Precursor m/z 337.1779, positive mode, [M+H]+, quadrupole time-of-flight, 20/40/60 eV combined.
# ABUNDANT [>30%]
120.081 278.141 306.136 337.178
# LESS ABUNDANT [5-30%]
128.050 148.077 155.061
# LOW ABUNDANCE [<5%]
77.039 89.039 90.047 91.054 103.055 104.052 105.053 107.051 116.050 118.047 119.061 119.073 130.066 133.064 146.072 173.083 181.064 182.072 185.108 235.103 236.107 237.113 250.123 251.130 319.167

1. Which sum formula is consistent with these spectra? C18H20N6O
2. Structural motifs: amide, aniline nitrogen, benzene ring, pyrazole
3. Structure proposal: CNC(=O)c1ccc(CNc2cncc(-n3nc(C)cc3C)n2)cc1
